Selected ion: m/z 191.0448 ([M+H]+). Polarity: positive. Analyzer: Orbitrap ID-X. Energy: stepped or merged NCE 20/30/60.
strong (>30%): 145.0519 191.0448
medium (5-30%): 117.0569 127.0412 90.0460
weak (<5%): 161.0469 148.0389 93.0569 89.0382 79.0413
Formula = C9H6N2O3
Name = Nitroxoline
Smiles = O=[N+]([O-])c1ccc(O)c2ncccc12
